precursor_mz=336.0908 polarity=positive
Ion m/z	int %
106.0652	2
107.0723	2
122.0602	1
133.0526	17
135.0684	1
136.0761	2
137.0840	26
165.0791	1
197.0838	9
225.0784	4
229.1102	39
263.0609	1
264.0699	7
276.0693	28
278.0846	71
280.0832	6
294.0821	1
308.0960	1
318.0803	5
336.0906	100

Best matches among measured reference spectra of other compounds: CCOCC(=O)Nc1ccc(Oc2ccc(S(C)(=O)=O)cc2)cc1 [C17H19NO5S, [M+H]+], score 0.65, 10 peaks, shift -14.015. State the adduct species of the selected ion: [M+H]+. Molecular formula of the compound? C16H17NO5S. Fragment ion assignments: 318.0803 C16H16NO4S+; 278.0846 C14H16NO3S+; 276.0693 C14H14NO3S+; 264.0699 C13H14NO3S+; 137.0840 C8H11NO+; 133.0526 C8H7NO+. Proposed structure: S(C)(=O)(=O)c1ccc(Oc2ccc(NC(=O)COC)cc2)cc1. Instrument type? Bruker timsTOF Pro 2. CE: 20 eV. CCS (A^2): 190.6.
